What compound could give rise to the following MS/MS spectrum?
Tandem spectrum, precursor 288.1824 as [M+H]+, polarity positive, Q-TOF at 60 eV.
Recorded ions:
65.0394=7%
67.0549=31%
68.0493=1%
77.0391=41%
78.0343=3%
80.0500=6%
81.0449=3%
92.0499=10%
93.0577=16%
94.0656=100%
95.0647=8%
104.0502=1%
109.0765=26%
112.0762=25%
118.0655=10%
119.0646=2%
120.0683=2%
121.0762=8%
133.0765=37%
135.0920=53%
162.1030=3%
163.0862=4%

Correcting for [M+H]+, the parent compound comes out at 288.1824 - 1.0073 = 287.1751 Da.
The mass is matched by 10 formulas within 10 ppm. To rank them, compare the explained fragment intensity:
C15H21N5O +1.8 ppm, 88%
C13H26N3O2P -4.0 ppm, 76%
C12H22FN5O2 -2.2 ppm, 74%
C12H25N5OS -10.0 ppm, 74%
The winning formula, C15H21N5O, shows a +1.8 ppm deviation and RDBE 8.
Key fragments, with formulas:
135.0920 C8H11N2+, loss of C7H11N3O
133.0765 C8H9N2+, loss of C7H13N3O
109.0765 C6H9N2+, loss of C9H13N3O
94.0656 C6H8N+, loss of C9H14N4O
67.0549 C5H7+, loss of C10H15N5O
Each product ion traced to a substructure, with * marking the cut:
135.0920 *C1CCc2[nH]c(C)nc2C1
133.0765 *C1CCc2[nH]c(C)nc2C1
109.0765 *C(C)Cn1cccn1
Structure: C1(C(=O)NC(C)Cn2cccn2)CCc2[nH]c(C)nc2C1 (C15H21N5O).
Any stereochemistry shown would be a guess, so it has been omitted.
